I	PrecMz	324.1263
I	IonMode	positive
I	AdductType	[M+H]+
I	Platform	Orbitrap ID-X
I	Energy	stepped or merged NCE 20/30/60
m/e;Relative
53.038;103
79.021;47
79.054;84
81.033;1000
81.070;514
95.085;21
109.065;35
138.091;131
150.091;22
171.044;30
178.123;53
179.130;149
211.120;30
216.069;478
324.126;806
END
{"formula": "C16H21NO4S", "smiles": "C1=CCCC(C(=O)N2CCC(S(=O)(=O)Cc3ccco3)C2)C1"}
